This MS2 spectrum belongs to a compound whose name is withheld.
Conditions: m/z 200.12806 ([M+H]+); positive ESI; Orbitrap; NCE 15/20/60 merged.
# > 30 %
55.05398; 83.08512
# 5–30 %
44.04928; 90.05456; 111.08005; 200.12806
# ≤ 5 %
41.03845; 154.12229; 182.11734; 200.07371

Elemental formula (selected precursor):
C10H18NO3+
Main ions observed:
111.08005 C7H11O+, 90.05456 C3H8NO2+, 83.08512 C6H11+, 55.05398 C4H7+, 44.04928 C2H6N+
m/z 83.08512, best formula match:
C6H11+
Best-fit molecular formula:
C10H17NO3
Equivalents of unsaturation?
3
Which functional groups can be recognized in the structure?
carboxylic acid; amide
Give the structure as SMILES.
CC(NC(=O)C1CCCCC1)C(=O)O
